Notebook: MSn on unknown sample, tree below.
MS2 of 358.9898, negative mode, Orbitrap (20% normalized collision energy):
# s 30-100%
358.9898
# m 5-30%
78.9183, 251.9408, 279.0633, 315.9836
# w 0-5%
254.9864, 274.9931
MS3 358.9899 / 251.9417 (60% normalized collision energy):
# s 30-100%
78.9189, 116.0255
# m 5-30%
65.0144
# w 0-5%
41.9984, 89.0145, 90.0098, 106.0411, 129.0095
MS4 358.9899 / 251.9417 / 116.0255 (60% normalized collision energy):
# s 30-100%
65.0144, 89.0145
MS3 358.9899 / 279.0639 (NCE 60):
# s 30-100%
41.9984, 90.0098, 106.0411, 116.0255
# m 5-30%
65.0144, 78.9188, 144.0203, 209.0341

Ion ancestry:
C13H8BrN6O2-, minus BrH gives C13H7N6O2-
Question: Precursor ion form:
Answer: [M-H]-
Question: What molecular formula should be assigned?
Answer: C13H9BrN6O2
Question: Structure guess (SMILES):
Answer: Cn1cc(-c2noc(-c3cc(Br)cc4[nH]c(=O)[nH]c34)n2)cn1
